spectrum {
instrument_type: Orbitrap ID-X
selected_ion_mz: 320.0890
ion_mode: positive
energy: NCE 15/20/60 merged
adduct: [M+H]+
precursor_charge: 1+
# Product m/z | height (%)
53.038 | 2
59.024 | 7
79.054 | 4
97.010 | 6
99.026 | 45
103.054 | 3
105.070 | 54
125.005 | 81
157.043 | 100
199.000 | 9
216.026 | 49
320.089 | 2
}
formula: C15H17N3OS2
smiles: Cc1cc(C(=O)NNC(=S)NC(C)c2ccccc2)cs1
